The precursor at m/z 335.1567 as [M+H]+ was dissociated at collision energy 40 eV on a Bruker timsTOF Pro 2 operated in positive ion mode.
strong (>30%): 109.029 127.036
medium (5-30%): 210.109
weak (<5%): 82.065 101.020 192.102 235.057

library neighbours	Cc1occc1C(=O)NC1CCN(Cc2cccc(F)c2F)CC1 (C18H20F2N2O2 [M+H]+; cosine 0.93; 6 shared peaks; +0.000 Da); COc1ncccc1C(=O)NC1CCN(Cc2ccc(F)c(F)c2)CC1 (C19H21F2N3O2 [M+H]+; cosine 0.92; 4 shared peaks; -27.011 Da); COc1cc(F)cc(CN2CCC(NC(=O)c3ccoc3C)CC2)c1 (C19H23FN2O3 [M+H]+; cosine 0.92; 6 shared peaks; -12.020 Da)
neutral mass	334.1493
formula	C18H20F2N2O2
fragments	210.109 C12H14F2N+, 127.036 C7H5F2+, 109.029 C6H5O2+
smiles	C1CC(NC(=O)c2ccoc2C)CCN1Cc1ccc(F)c(F)c1
